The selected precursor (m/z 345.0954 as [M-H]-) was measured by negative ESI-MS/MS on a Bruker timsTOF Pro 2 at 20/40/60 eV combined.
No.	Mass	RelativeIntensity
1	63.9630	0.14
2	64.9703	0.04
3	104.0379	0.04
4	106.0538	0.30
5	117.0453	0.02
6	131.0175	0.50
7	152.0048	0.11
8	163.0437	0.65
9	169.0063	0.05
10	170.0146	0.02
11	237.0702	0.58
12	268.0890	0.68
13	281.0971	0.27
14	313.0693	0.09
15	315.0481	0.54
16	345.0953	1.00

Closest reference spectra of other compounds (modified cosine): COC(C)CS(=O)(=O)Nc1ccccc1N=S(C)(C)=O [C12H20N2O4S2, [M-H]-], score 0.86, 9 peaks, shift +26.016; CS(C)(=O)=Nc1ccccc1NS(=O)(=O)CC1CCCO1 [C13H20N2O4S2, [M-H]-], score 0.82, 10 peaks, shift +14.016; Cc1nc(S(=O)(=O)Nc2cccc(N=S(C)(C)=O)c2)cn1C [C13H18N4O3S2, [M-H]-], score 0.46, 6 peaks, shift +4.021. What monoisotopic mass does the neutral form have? 346.1021. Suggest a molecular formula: C14H22N2O4S2. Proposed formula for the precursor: C14H21N2O4S2-. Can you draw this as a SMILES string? COC(CS(=O)(=O)Nc1ccccc1N=S(C)(C)=O)C1CC1.
